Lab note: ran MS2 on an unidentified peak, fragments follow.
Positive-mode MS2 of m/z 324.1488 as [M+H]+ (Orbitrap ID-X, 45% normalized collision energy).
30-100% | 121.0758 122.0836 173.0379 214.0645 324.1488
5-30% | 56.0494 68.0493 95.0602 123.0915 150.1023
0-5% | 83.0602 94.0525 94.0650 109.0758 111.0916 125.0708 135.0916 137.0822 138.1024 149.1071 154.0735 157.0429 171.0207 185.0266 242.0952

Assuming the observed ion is [M+H]+, M is 324.1488 - 1.0073 = 323.1415 Da.
Tolerance 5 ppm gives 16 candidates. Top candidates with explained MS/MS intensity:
C14H21N5O2S -0.2 ppm, 100%
C12H15F2N9 -1.0 ppm, 97%
C14H18F5N3 -1.7 ppm, 96%
C11H22FN5O3S -3.8 ppm, 100%
C9H16F3N9O -4.5 ppm, 86%
Parsimony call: C14H21N5O2S (-0.2 ppm, RDBE 7) beats C11H22FN5O3S, which covers the fragments equally but needs more heteroatom kinds.
Reading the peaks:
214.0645 C8H12N3O2S+, loss of C6H10N2
173.0379 C6H9N2O2S+, loss of C8H13N3
123.0915 C7H11N2+, loss of C7H11N3O2S
122.0836 C7H10N2+, loss of C7H12N3O2S
121.0758 C7H9N2+, loss of C7H13N3O2S
95.0602 C5H7N2+, loss of C9H15N3O2S
56.0494 C3H6N+, loss of C11H16N4O2S
Substructure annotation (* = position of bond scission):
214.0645 *S(=O)(=O)N1CC(Cn2cc(C)cn2)C1
173.0379 *S(=O)(=O)c1c(C)nn(C)c1C
95.0602 *Cn1cc(C)cn1
56.0494 *C1CN(*)C1
Result: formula C14H21N5O2S, SMILES Cc1cnn(CC2CN(S(=O)(=O)c3c(C)nn(C)c3C)C2)c1
